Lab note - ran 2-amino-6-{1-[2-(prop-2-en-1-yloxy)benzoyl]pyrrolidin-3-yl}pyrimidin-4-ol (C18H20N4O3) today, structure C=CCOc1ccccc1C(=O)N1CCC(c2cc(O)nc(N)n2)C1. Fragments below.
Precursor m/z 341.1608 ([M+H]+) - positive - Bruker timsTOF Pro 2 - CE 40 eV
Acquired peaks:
91.055:12[C7H7+] 105.070:71[C8H9+] 115.055:36[C9H7+] 122.061:10[C7H8NO+] 133.029:100[C8H5O2+] 133.066:52[C9H9O+] 143.050:11[C10H7O+] 152.082:20[C7H10N3O+] 161.061:80[C10H9O2+] 164.083:15[C8H10N3O+] 179.094:15[C8H11N4O+] 207.089:12[C9H11N4O2+]
